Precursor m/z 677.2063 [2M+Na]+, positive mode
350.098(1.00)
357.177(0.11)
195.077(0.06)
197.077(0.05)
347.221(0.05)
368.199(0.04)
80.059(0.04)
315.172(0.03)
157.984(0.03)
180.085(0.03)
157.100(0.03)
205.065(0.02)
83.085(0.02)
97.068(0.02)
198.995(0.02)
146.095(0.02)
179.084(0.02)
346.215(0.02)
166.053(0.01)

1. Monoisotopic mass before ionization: 327.1082
2. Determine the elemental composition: C16H16F3NO3
3. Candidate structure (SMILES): O=C(O)C1CC2CCCCC2N1C(=O)c1ccc(F)c(F)c1F
4. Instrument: Bruker timsTOF Pro 2
5. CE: 60 eV
6. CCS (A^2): 250.1
